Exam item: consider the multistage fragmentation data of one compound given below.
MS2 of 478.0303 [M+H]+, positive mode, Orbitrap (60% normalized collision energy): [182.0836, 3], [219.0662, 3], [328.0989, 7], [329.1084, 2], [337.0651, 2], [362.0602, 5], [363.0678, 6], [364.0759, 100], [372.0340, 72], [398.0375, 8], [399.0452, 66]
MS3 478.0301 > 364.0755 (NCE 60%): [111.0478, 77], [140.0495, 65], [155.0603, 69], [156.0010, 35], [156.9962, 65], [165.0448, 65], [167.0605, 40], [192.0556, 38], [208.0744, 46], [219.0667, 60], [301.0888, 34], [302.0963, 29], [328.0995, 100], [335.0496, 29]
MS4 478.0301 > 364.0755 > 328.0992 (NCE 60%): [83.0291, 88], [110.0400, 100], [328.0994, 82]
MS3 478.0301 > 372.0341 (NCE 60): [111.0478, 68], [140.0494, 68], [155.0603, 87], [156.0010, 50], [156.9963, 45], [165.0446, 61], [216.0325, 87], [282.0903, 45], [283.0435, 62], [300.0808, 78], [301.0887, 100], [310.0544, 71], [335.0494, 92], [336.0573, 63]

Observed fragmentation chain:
C20H15Cl2FN5O2S+ -(CH3ClO2S)-> C19H12ClFN5+ -(ClH)-> C19H11FN5+
FORMULA	C20H14Cl2FN5O2S
SMILES	c1(Cl)cc(Nc2ncnc3ccc(-c4cnc(Cl)c(NS(C)(=O)=O)c4)cc23)ccc1F
